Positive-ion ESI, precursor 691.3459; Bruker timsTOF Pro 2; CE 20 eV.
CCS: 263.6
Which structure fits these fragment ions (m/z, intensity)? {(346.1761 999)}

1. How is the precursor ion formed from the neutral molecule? [2M+H]+
2. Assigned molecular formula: C18H23N3O4
3. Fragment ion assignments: 346.1761 C18H24N3O4+
